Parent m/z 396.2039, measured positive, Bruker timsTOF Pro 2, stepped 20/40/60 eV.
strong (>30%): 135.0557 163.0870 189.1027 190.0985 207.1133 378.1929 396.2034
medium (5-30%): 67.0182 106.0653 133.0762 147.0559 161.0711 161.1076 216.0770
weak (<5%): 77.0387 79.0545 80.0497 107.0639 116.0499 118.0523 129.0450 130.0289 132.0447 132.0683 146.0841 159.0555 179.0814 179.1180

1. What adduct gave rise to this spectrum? [M+H]+
2. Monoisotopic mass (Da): 395.1957
3. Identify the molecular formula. C21H25N5O3
4. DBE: 12
5. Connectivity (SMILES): CCn1nc2c(c1C(=O)N(C)Cc1nc3ccccc3c(=O)[nH]1)CC(C)OC2C
